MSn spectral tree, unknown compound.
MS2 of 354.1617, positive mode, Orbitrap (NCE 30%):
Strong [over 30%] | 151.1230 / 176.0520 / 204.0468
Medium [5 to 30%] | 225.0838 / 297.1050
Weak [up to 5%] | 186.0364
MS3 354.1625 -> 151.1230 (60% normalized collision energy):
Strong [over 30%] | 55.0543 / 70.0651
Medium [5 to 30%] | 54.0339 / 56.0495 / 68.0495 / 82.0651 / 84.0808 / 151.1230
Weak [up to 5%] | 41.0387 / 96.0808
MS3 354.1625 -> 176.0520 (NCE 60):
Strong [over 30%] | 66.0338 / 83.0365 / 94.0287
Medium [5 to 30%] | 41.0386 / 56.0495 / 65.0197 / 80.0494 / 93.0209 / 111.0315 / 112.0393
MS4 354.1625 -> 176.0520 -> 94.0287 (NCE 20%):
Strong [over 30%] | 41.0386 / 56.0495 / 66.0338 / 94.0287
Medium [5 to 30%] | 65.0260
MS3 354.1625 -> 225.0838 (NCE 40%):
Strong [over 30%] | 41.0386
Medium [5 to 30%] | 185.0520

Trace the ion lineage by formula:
C17H22F2N3O3+ -(C8H7F2NO3)-> C9H15N2+
C17H22F2N3O3+ -(C6H11NO2)-> C11H11F2N2O+
adduct	[M+H]+
formula	C17H21F2N3O3
smiles	O=C(NC1CC1)C1CCCN(C(=O)c2cccc(OCC(F)F)n2)C1
